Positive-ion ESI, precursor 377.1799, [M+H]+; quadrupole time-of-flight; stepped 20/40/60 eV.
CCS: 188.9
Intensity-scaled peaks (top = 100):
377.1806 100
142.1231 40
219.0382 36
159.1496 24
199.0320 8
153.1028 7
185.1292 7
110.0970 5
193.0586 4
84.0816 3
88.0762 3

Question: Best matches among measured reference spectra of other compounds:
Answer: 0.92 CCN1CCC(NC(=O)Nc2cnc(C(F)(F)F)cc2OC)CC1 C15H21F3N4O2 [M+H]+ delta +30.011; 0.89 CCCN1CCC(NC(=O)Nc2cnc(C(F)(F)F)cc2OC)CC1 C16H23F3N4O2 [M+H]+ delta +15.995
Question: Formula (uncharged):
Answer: C16H23F3N4O3
Question: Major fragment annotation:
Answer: 219.0382 C8H6F3N2O2+; 193.0586 C7H8F3N2O+; 185.1292 C9H17N2O2+; 159.1496 C8H19N2O+; 153.1028 C8H13N2O+; 142.1231 C8H16NO+; 110.0970 C7H12N+
Question: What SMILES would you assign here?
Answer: COCCN1CCC(NC(=O)Nc2cnc(C(F)(F)F)cc2OC)CC1
